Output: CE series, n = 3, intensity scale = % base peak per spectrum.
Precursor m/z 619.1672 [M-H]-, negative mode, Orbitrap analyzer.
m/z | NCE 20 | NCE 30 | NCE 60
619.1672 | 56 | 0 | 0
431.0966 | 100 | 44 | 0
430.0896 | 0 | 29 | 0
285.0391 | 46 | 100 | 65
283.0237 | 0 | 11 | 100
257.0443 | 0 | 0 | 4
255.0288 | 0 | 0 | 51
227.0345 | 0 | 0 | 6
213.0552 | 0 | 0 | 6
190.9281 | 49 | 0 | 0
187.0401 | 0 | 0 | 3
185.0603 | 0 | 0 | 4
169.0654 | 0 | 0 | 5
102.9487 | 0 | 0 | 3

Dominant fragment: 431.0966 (C21H19O10-) at low energy, 283.0237 (C15H7O6-) at high energy.
Determine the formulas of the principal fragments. 431.0966 C21H19O10-; 430.0896 C21H18O10-; 285.0391 C15H9O6-; 283.0237 C15H7O6-; 255.0288 C14H7O5-. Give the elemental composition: C29H32O15. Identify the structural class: Flavonoid glycosides. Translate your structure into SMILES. CC(=O)OC1C(C)OC(Oc2c(-c3ccc(O)cc3)oc3cc(OC4OC(C)C(O)C(O)C4O)cc(O)c3c2=O)C(O)C1O. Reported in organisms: Epimedium sutchuenense, Dryopteris crassirhizoma.
